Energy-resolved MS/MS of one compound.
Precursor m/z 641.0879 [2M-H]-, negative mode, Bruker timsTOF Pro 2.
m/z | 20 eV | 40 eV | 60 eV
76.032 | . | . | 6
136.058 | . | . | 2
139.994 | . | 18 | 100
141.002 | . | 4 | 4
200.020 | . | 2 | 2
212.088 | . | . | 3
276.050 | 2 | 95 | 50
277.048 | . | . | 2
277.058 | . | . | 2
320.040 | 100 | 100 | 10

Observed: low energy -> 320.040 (C15H11FNO4S-) base peak; high energy -> 139.994 (C6H4O2S-) base peak.
FRAGMENTS: 320.040 C15H11FNO4S-; 276.050 C14H11FNO2S-; 139.994 C6H4O2S-
FORMULA: C15H12FNO4S
SMILES: O=C(O)c1ccc(S(=O)(=O)N2CCc3ccc(F)cc32)cc1
NAME: 4-[(6-fluoro-2,3-dihydro-1H-indol-1-yl)sulfonyl]benzoic acid
